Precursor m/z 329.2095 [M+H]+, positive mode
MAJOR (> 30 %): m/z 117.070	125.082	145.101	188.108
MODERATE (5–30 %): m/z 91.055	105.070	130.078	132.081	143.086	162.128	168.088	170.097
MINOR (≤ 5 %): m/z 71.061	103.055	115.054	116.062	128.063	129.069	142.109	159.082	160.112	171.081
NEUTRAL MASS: 328.2012
CANDIDATE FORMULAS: C17H24N6O (+3.2 ppm), C16H28N2O5 (+7.3 ppm), C11H29ClN6O3 (+9.9 ppm); 24 CHNOPSFCl formulas within 10 ppm
FORMULA: C17H24N6O
FRAGMENTS: 188.108 C12H14NO+; 168.088 C6H10N5O+; 162.128 C11H16N+; 145.101 C11H13+; 143.086 C11H11+; 125.082 C5H9N4+; 117.070 C9H9+; 91.055 C7H7+
DIAGNOSTIC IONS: 91.055 = benzyl/tropylium
SMILES: CCC1c2ccccc2CCN1C(=O)NCc1nnc(N(C)C)[nH]1
NAME: N-{[5-(dimethylamino)-4H-1,2,4-triazol-3-yl]methyl}-1-ethyl-1,2,3,4-tetrahydroisoquinoline-2-carboxamide
INSTRUMENT: Bruker timsTOF Pro 2
COLLISION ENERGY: 40 eV
CCS: 183.1
